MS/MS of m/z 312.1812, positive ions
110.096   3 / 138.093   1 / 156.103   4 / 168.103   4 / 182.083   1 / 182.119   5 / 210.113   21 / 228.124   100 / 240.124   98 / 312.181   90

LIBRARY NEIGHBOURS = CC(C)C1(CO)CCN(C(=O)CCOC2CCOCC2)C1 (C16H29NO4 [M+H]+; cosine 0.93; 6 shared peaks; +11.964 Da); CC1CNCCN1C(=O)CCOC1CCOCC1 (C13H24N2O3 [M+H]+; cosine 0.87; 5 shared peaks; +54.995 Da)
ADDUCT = [M+H]+
NEUTRAL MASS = 311.1733
FORMULA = C16H25NO5
PRECURSOR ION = C16H26NO5+
FRAGMENTS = 240.124 C12H18NO4+; 228.124 C11H18NO4+; 210.113 C11H16NO3+; 182.119 C10H16NO2+; 168.103 C9H14NO2+; 156.103 C8H14NO2+
SMILES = C1C2CCCC2(C(=O)O)CN1C(=O)CCOC1CCOCC1
INSTRUMENT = Bruker timsTOF Pro 2
COLLISION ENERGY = 20 eV
CCS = 177.1
